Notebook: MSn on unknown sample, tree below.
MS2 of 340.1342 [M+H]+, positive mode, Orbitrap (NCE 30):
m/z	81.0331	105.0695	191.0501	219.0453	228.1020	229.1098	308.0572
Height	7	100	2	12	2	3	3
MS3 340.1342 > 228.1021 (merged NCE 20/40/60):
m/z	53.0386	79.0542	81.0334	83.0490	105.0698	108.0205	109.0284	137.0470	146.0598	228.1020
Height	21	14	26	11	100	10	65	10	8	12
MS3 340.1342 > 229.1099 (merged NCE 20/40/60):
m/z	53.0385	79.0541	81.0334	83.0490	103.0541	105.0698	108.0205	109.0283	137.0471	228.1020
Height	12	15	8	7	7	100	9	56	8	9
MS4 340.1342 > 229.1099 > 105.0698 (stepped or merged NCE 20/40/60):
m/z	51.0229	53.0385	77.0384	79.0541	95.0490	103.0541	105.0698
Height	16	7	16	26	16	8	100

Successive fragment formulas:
C20H19FNO3+ -(C6H5FO)-> C14H14NO2+
C20H19FNO3+ -(C6H4FO)-> C14H15NO2+ -(C6H6NO2)-> C8H9+
Chemical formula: C20H18FNO3
Assigned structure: Cc1ccc(CNC(=O)c2ccc(COc3ccc(F)cc3)o2)cc1
Common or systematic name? 5-[(4-fluorophenoxy)methyl]-N-(4-methylbenzyl)-2-furamide
